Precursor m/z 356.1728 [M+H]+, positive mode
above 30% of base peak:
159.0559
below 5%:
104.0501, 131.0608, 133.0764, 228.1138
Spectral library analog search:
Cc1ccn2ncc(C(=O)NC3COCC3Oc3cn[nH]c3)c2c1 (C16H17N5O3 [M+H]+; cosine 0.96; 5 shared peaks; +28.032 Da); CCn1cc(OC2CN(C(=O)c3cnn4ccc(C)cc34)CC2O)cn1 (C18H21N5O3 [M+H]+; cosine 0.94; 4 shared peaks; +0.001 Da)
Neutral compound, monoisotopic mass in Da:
355.1644
Suggest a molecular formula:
C18H21N5O3
Q: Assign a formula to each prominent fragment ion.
228.1138 C13H14N3O+, 159.0559 C9H7N2O+
Deduced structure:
CCn1cc(OC2COCC2NC(=O)c2cnn3ccc(C)cc23)cn1
Instrument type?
Bruker timsTOF Pro 2
Energy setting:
40 eV
Collision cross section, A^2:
181.8
